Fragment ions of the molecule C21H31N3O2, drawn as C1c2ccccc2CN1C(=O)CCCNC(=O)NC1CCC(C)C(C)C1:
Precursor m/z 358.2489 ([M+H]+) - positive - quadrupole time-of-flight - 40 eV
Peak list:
69.070;0.026|111.118;0.033|120.082;0.227|128.144;0.042|146.061;0.231|188.108;1.000|231.113;0.068
CCS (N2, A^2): 200.3
